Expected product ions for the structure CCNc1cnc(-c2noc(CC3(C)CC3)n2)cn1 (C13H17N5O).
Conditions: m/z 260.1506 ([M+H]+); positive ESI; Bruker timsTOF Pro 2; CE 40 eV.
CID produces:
MAJOR, 30-100%: 121.0514 [C5H5N4+] 137.0462 232.1201 [C11H14N5O+]
MODERATE, 5-30%: 136.0622 [C5H6N5+] 149.0827 165.0775 177.0648 [C7H7N5O+] 260.1513 [C13H18N5O+]
MINOR, 0-5%: 94.0406 [C4H4N3+] 95.0486 109.0513 120.0198 120.0435 [C7H6NO+] 135.0542 [C7H7N2O+] 136.0384 205.0963 [C9H11N5O+]
